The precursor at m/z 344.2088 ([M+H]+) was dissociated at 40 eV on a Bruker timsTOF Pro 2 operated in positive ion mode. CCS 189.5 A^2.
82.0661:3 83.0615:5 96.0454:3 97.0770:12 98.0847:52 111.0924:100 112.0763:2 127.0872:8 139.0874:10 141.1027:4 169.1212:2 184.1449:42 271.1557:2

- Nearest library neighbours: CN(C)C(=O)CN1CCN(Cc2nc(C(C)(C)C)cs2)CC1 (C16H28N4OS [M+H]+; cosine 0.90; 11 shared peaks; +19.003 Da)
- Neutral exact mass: 343.2008
- Based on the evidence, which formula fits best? C18H25N5O2
- Main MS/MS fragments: 184.1449 C9H18N3O+, 141.1027 C7H13N2O+, 139.0874 C7H11N2O+, 127.0872 C6H11N2O+, 111.0924 C6H11N2+, 98.0847 C5H10N2+, 97.0770 C5H9N2+, 83.0615 C4H7N2+
- What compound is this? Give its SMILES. CN(C)C(=O)CN1CCN(Cc2nnc(Cc3ccccc3)o2)CC1
- Substance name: 2-{4-[(5-benzyl-1,3,4-oxadiazol-2-yl)methyl]piperazin-1-yl}-N,N-dimethylacetamide
